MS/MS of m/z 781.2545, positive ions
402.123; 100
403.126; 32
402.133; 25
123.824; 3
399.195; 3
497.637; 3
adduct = [2M+Na]+
neutral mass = 379.1314
formula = C16H21N5O4S
instrument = Bruker timsTOF Pro 2
collision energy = 40 eV
ccs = 278.6
